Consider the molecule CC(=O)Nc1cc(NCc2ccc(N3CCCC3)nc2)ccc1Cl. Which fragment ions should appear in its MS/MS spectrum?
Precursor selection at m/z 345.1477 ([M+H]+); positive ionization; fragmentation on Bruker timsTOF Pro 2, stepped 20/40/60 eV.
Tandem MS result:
strong (30-100%): 345.1484, 161.1079. medium (5-30%): 149.1079, 134.0879, 133.0765, 107.0632, 106.0656. weak (0-5%): 120.0687, 119.0609, 118.0656.
